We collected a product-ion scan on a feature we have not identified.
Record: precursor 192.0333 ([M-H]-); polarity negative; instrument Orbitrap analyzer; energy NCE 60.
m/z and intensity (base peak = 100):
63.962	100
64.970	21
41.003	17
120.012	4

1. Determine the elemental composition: C6H11NO4S
2. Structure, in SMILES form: CCS(=O)(=O)N1CC(C(=O)O)C1
